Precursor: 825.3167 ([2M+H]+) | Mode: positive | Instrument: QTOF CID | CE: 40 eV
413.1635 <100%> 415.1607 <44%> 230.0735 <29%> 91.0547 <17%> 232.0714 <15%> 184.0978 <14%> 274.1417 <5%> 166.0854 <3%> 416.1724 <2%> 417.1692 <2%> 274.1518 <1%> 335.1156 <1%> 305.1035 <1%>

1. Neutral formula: C23H25ClN2O3
2. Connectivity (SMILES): c1(N2CC(C(=O)N3CCC(OCc4ccccc4)CC3)CC2=O)cccc(Cl)c1
